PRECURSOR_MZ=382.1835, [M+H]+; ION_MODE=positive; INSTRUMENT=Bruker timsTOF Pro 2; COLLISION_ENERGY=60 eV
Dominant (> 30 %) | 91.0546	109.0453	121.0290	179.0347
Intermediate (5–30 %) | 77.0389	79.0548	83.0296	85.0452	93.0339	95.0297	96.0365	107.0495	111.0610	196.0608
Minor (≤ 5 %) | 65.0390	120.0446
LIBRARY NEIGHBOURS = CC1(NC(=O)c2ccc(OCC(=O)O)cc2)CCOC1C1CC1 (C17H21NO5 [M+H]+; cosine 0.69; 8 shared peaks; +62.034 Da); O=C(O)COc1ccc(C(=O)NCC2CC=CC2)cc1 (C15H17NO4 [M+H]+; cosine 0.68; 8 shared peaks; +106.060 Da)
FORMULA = C20H25F2NO4
RDBE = 8
GROUPS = ester, amide, benzene ring
SMILES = CC(C)(C)OC(=O)COc1ccc(C(=O)NC2CC3(C2)CC(F)(F)C3)cc1
NAME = tert-butyl 2-[4-({6,6-difluorospiro[3.3]heptan-2-yl}carbamoyl)phenoxy]acetate
